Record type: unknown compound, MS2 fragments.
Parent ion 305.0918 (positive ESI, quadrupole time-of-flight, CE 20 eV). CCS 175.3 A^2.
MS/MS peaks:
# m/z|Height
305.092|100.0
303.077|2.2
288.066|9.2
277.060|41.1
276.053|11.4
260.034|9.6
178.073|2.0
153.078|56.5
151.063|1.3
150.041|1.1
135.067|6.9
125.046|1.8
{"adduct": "[M+H]+", "formula": "C13H13ClN6O", "smiles": "CCNc1n[nH]c(N)c1-c1nc(-c2ccc(Cl)cc2)no1"}
